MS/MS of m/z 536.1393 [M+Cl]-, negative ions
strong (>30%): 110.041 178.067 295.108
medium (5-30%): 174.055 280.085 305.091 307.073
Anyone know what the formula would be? C28H24FN3O5. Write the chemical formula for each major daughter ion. 295.108 C17H15N2O3-; 178.067 C10H9FNO-; 110.041 C6H5FN-. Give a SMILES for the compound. COc1cc2nccc(Oc3ccc(NC(=O)C4(C(=O)Nc5ccc(F)cc5)CC4)cc3)c2cc1OC. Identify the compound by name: Cabozantinib. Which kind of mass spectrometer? Orbitrap ID-X. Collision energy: NCE 60.
